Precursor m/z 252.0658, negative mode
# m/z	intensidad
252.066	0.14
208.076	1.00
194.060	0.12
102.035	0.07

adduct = [M-H]-
candidate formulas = C10H12ClN5O (+0.2 ppm), C9H12N5O2P (+0.9 ppm), C7H12F5NO3 (-2.6 ppm), C15H11NO3 (-3.2 ppm), C7H13ClFN5O2 (-4.4 ppm); 12 CHNOPSFCl formulas within 5 ppm
formula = C15H11NO3
precursor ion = C15H10NO3-
class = Benzoquinolines
smiles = O=C(O)Cn1c2ccccc2c(=O)c2ccccc21
name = Cridanimod
instrument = Orbitrap ID-X
collision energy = stepped or merged NCE 15/20/60
